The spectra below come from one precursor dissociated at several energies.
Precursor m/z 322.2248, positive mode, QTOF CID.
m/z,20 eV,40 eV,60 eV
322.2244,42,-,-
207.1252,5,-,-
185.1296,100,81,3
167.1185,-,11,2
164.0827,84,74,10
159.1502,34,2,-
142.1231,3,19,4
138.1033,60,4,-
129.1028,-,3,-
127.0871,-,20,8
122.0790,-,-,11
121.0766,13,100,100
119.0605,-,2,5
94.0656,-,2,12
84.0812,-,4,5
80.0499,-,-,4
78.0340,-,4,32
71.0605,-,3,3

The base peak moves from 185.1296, C9H17N2O2+, at the lowest energy to 121.0766, C7H9N2+, at the highest.
1. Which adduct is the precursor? [M+H]+
2. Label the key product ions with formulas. 185.1296 C9H17N2O2+, 167.1185 C9H15N2O+, 164.0827 C8H10N3O+, 159.1502 C8H19N2O+, 142.1231 C8H16NO+, 138.1033 C7H12N3+, 127.0871 C6H11N2O+, 121.0766 C7H9N2+
3. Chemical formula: C16H27N5O2
4. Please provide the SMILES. CC1CN(CCNC(=O)NCCNc2ccccn2)CC(C)O1
